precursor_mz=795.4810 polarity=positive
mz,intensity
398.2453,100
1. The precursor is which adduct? [2M+H]+
2. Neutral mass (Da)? 397.2365
3. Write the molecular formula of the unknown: C23H31N3O3
4. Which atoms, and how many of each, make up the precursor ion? C46H63N6O6+
5. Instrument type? Bruker timsTOF Pro 2
6. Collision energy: 20/40/60 eV combined
7. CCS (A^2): 288.4
